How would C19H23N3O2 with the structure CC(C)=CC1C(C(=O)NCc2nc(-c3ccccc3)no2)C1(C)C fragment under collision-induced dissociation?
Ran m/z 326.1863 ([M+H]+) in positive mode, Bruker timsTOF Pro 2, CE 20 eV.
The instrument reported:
Big peaks (>30%): 123.117 [C9H15+] 151.112 [C10H15O+]
Mid-size peaks (5-30%): 180.139 [C11H18NO+] 326.186 [C19H24N3O2+] 81.070 [C6H9+] 202.061 [C10H8N3O2+] 176.082 [C9H10N3O+] 145.040 [C8H5N2O+] 109.101 [C8H13+]
Small peaks (<5%): 270.124 [C15H16N3O2+] 69.070 [C5H9+] 208.133 109.065 [C7H9O+] 133.101 [C10H13+] 83.049 [C5H7O+] 216.114 [C12H14N3O+]
CCS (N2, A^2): 183.8
